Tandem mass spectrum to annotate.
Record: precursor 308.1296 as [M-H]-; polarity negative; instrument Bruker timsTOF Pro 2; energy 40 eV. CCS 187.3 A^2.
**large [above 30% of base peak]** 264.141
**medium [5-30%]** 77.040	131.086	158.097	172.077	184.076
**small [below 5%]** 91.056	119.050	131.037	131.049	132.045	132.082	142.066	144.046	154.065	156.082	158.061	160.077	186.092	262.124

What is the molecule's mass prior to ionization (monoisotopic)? 309.1365
Assigned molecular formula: C19H19NO3
Candidate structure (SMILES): O=C(O)c1ccc(C(=O)N2CCCC(c3ccccc3)C2)cc1
Identified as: 4-(3-phenylpiperidine-1-carbonyl)benzoic acid
